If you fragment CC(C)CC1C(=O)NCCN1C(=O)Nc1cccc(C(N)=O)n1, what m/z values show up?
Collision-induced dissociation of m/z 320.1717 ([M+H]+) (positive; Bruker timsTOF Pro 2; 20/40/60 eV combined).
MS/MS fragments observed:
Peak m/z	RelativeIntensity	label
99.056	0.393	C4H7N2O+
119.024	0.937	C6H3N2O+
129.139	0.595	C7H17N2+
147.019	0.438	C7H3N2O2+
155.119	1.000	C8H15N2O+
157.134	0.326	C8H17N2O+
164.046	0.610	C7H6N3O2+
320.172	0.635	C15H22N5O3+
CCS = 179.9
